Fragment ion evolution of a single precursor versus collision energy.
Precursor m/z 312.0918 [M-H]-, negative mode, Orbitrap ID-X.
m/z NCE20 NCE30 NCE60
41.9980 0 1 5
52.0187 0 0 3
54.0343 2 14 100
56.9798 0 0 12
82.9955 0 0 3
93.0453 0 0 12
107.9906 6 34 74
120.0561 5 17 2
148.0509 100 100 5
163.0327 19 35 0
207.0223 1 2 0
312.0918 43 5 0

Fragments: 163.0327 C8H7N2S-; 148.0509 C7H6N3O-; 120.0561 C6H6N3-; 93.0453 C5H5N2-
Formula: C15H15N5OS
Smiles: Cc1cc(CNC(=O)c2cc(-c3cccs3)nn2C)ncn1
